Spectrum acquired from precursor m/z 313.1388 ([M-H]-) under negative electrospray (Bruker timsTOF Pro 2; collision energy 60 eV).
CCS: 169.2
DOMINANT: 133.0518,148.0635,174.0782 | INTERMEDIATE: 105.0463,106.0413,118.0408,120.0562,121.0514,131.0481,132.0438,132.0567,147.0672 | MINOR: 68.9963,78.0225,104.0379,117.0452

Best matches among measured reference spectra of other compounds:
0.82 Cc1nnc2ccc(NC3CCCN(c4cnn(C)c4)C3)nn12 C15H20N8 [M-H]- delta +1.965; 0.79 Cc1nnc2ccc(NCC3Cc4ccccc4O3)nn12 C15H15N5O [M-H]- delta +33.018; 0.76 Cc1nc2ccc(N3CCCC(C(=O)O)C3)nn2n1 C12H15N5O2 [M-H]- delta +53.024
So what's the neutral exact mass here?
314.1467
Possible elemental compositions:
C13H17F3N6 (-1.9 ppm), C18H22N2OS (+2.5 ppm), C8H23FN8S2 (-3.3 ppm), C11H23FN2O7 (-9.1 ppm); 40 CHNOPSFCl formulas within 10 ppm
Molecular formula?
C13H17F3N6
What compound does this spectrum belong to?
1-methyl-N-{3-methyl-[1,2,4]triazolo[4,3-b]pyridazin-6-yl}-6-(trifluoromethyl)piperidin-3-amine
Structure, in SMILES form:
Cc1nnc2ccc(NC3CCC(C(F)(F)F)N(C)C3)nn12
